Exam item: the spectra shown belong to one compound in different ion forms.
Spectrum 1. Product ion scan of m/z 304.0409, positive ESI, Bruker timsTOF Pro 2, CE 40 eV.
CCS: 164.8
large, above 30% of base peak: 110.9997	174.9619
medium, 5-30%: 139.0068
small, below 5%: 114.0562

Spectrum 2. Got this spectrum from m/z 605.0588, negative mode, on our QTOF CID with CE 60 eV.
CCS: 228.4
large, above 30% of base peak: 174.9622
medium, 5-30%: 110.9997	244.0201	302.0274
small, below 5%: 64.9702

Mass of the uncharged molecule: 303.0336 from 304.0409 as [M+H]+; 303.0330 from 605.0588 as [2M-H]-.
Molecular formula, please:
C12H14ClNO4S
Assign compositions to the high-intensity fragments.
from the [M+H]+ precursor, 174.9619 C6H4ClO2S+, 110.9997 C6H4Cl+
Tentative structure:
O=C(O)CN(CC1CC1)S(=O)(=O)c1cccc(Cl)c1
